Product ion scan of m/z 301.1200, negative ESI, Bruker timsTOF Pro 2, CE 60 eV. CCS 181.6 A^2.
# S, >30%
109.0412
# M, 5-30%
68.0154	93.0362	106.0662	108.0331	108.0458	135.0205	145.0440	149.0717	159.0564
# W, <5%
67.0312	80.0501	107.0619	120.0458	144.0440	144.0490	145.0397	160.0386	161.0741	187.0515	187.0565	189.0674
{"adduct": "[M-H]-", "formula": "C16H18N2O4", "smiles": "Cc1cc(C(=O)Nc2ccnc(OC3CCOC3)c2)c(C)o1"}
